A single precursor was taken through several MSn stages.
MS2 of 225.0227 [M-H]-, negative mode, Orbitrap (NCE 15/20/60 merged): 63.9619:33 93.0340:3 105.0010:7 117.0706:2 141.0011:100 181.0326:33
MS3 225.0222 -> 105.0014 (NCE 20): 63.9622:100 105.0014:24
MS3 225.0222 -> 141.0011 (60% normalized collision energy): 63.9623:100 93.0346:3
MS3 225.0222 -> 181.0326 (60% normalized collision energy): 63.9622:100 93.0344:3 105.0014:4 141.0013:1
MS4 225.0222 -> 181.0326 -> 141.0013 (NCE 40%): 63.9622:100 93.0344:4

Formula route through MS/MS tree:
C10H9O4S- -(C7H4O2)-> C3H5O2S-
C10H9O4S- -(C4H4O2)-> C6H5O2S-
C10H9O4S- -(CO2)-> C9H9O2S- -(C3H4)-> C6H5O2S-
Question: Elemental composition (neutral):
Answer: C10H10O4S
Question: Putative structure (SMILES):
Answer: O=C(O)C1(S(=O)(=O)c2ccccc2)CC1
